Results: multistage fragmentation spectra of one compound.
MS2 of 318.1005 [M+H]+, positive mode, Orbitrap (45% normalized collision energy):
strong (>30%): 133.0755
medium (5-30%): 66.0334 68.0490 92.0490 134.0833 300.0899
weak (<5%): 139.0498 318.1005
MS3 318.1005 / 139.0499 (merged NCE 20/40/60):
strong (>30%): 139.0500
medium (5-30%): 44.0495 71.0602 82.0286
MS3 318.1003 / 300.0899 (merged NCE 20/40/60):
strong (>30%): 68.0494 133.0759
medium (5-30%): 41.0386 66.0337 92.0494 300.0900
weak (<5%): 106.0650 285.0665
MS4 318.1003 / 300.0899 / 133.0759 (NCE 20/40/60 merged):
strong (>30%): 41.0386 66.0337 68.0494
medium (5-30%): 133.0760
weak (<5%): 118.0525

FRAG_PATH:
C16H17ClN3O2+, minus H2O gives C16H15ClN3O+, minus C8H6ClNO gives C8H9N2+
Provide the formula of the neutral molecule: C16H16ClN3O2
Canonical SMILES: COc1ccc(NC(=O)c2cc(C)nc(C3CC3)n2)cc1Cl
What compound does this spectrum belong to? N-(3-Chloro-4-methoxyphenyl)-2-cyclopropyl-6-methylpyrimidine-4-carboxamide
